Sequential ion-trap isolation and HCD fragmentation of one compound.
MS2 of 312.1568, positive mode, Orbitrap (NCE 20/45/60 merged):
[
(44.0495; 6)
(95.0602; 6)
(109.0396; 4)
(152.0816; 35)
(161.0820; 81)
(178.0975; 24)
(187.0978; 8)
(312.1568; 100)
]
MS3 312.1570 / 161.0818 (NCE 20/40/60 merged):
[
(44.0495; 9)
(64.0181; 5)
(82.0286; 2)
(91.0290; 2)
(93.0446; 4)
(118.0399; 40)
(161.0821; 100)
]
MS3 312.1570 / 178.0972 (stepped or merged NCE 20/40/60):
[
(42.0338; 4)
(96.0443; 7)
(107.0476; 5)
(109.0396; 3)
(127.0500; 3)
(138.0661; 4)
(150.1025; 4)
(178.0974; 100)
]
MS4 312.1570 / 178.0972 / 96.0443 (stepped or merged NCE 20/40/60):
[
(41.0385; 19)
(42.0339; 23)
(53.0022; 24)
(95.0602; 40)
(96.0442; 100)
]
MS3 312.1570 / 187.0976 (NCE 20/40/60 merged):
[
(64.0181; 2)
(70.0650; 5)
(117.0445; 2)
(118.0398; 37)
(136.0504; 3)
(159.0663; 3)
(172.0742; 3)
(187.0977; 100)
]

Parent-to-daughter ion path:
C15H18N7O+, minus C7H9N3O gives C8H9N4+
C15H18N7O+, minus C6H6N4 gives C9H12N3O+
C15H18N7O+, minus C5H7N3O gives C10H11N4+
Question: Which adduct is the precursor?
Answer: [M+H]+
Question: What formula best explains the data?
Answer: C15H17N7O
Question: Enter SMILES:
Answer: COc1ccnc(N2CCN(c3ncnc4[nH]ccc34)CC2)n1
